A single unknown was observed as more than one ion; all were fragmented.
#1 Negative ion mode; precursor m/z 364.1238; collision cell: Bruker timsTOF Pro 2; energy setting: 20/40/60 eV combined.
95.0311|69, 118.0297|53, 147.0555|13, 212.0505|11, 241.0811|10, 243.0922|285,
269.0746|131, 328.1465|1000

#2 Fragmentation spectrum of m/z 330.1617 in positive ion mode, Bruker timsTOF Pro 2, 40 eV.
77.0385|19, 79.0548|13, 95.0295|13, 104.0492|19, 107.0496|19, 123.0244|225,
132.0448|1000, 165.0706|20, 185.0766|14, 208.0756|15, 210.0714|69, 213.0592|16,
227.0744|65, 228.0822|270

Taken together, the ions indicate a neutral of 329.1544 from 364.1238 as [M+Cl]-, 329.1544 from 330.1617 as [M+H]+.
State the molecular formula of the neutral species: C18H20FN3O2
Main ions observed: from the [M+H]+ precursor, 228.0822 C14H11FNO+; 227.0744 C14H10FNO+; 210.0714 C14H9FN+; 132.0448 C8H6NO+; 123.0244 C7H4FO+
Give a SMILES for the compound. c1(NC(=O)c2ccc(F)cc2)cccc(CNC(=O)NC(C)C)c1
